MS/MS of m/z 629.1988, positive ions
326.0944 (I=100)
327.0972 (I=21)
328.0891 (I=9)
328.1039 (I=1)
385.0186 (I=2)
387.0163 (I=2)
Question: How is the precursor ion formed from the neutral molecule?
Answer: [2M+Na]+
Question: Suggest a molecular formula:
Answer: C15H17N3O2S
Question: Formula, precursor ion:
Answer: C30H34N6NaO4S2+
Question: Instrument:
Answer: Bruker timsTOF Pro 2
Question: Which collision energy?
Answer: 40 eV
Question: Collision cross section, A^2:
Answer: 258.6
